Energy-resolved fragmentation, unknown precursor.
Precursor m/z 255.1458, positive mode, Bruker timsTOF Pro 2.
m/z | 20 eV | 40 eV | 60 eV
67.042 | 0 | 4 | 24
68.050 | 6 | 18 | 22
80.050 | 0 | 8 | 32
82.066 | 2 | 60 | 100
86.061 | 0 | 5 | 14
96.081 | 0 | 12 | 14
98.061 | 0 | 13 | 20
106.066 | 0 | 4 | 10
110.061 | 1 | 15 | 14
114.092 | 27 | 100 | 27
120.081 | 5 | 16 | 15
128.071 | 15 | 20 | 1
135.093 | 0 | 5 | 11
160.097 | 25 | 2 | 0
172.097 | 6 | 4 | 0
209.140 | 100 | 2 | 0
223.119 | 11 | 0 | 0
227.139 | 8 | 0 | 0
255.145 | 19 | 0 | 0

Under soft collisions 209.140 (C10H17N4O+) leads; under hard collisions 82.066 (C5H8N+) leads.
- What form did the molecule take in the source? [M+H]+
- What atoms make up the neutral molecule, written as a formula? C11H18N4O3
- Name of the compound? 2-(methoxymethyl)-1-[(1-methyl-1H-1,2,3-triazol-4-yl)methyl]pyrrolidine-2-carboxylic acid
- Translate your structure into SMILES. COCC1(C(=O)O)CCCN1Cc1cn(C)nn1
